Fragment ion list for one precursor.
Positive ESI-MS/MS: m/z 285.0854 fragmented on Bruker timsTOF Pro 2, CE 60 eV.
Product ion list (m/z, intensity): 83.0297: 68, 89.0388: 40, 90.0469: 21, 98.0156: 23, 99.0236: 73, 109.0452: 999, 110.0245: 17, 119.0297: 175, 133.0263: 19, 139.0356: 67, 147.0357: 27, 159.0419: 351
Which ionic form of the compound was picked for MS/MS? [M+H]+
Formula: C13H11F3N2O2
Elucidated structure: Cc1nc(C(=O)NCc2ccc(C(F)(F)F)cc2)co1
Which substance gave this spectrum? 2-methyl-N-{[4-(trifluoromethyl)phenyl]methyl}-1,3-oxazole-4-carboxamide
